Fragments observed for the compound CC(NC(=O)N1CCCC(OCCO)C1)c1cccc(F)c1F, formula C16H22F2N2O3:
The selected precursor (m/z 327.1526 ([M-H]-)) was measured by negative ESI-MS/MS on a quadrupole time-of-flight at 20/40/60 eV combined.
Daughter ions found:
- Intermediate: 93.015 245.111 307.147
- Dominant: 113.020 162.036 182.042 265.117 327.154
